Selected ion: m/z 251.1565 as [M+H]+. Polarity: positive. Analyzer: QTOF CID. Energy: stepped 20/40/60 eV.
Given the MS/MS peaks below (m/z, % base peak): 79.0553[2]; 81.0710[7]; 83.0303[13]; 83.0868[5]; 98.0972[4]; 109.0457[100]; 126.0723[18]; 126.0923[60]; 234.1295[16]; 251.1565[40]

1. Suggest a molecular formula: C14H19FN2O
2. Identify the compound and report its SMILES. C(NC(=O)C1CCCC(N)C1)c1cccc(F)c1
